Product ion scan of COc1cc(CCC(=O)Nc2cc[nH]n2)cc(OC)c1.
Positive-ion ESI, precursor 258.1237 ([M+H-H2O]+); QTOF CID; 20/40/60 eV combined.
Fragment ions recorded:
258.1245 999 C14H16N3O2+
161.0605 320 C10H9O2+
228.0779 155 C12H10N3O2+
243.1002 140 C13H13N3O2+
118.0416 103 C6H4N3+
200.0820 71 C11H10N3O+
212.0829 69 C12H10N3O+
172.0865 60
